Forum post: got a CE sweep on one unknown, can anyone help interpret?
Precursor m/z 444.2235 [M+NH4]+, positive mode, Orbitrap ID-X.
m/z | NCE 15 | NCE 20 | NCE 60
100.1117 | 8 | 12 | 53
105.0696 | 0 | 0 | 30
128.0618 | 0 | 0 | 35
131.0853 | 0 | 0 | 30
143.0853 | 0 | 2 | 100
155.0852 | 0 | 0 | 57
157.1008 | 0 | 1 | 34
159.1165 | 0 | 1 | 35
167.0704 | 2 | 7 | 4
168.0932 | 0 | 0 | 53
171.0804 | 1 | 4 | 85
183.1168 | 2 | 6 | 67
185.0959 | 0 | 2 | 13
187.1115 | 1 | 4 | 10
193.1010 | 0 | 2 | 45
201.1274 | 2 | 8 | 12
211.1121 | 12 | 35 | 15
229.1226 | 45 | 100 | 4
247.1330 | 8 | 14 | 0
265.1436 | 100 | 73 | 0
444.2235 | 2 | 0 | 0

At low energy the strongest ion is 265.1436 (C15H21O4+), but at high energy 143.0853 (C11H11+) outgrows it.
{"fragments": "265.1436 C15H21O4+; 247.1330 C15H19O3+; 229.1226 C15H17O2+; 211.1121 C15H15O+; 201.1274 C14H17O+; 193.1010 C15H13+; 187.1115 C13H15O+; 185.0959 C13H13O+", "formula": "C21H30O9", "class": "Terpene lactones", "np_class": "Terpenoids > Sesquiterpenoids", "smiles": "C=C1C(=O)OC2C1CCC(C)(O)C1CC(OC3OC(CO)C(O)C(O)C3O)C(=C)C21"}
